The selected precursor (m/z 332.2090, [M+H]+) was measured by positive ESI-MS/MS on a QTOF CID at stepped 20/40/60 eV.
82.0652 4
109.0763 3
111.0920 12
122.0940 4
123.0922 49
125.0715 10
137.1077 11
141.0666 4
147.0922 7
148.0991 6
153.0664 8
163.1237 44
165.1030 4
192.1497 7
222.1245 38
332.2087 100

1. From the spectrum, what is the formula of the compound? C17H25N5O2
2. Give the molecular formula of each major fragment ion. 222.1245 C11H16N3O2+; 163.1237 C10H15N2+; 137.1077 C8H13N2+; 123.0922 C7H11N2+; 111.0920 C6H11N2+
3. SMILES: Cc1nn(C)c(C)c1C1CCCN1Cc1cc(=O)n(C)c(=O)n1C
